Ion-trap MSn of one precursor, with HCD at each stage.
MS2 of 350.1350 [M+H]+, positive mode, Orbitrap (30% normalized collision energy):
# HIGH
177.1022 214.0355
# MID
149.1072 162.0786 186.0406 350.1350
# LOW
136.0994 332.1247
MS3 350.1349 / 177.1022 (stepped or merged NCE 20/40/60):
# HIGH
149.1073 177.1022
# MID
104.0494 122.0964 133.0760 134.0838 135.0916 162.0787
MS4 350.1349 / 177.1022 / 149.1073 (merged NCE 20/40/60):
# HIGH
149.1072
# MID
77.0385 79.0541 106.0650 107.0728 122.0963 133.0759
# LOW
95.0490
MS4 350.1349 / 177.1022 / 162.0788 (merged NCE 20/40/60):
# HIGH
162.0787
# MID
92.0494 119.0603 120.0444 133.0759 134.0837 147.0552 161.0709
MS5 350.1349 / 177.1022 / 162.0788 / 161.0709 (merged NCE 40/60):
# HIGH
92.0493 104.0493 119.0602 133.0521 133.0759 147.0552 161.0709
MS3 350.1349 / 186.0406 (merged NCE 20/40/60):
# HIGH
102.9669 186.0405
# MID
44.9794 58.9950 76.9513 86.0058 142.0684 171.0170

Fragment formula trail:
C17H24N3OS2+, minus C7H11NS2 gives C10H13N2O+, minus CO gives C9H13N2+
C17H24N3OS2+, minus C7H11NS2 gives C10H13N2O+, minus CH3 gives C9H10N2O+, minus H gives C9H9N2O+
C17H24N3OS2+, minus C9H12N2O gives C8H12NS2+
FORMULA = C17H23N3OS2
SMILES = CN(C)c1ccc(NC(=O)CSc2nc(C(C)(C)C)cs2)cc1
